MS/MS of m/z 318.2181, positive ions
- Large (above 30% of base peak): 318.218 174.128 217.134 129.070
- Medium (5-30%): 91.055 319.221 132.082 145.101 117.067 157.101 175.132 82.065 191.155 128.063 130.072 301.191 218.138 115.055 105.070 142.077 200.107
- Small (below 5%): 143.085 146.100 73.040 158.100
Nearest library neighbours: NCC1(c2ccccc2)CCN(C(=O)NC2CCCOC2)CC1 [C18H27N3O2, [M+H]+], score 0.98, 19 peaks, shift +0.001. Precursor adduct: [M+H]+. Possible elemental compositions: C18H27N3O2 (+1.6 ppm), C17H32ClNO2 (-4.2 ppm), C13H27F4N3O (+5.7 ppm), C13H25F2N7 (-9.9 ppm); 12 CHNOPSFCl formulas within 10 ppm. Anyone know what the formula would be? C18H27N3O2. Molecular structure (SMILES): C1CCOC1CNC(=O)N1CCC(CN)(c2ccccc2)CC1. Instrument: Bruker timsTOF Pro 2. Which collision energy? 20/40/60 eV combined. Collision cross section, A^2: 180.0.
